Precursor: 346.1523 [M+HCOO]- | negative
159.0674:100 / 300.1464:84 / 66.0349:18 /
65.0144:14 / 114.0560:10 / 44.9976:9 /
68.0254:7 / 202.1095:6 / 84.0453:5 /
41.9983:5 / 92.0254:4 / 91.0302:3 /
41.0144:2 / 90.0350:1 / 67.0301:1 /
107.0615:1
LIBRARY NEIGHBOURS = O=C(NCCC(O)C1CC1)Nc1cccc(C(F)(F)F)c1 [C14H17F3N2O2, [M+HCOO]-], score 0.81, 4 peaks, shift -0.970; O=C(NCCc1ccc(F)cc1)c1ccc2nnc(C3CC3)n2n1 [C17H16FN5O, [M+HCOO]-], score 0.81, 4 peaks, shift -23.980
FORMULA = C15H19N5O2
FRAGMENTS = 300.1464 C15H18N5O2-; 159.0674 C8H7N4-; 66.0349 C4H4N-
NEUTRAL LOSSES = CH2O2 (formic acid from the adduct) to 300.1464
DIAGNOSTIC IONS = 41.9983 = cyanate
SMILES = O=C(NCCNc1cc(-n2cccc2)ncn1)C1CCCO1
INSTRUMENT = Orbitrap ID-X, MSn scans merged into one pseudo-MS2
COLLISION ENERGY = merged NCE 15/20/40/60
